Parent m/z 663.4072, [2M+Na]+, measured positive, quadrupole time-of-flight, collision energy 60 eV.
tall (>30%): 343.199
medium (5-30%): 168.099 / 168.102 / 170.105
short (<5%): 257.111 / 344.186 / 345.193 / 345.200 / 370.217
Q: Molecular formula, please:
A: C18H28N2O3
Q: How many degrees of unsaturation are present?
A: 6
Q: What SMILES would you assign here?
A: Cc1cc(C)c(CNC(=O)N2CCCC(OCCO)C2)c(C)c1
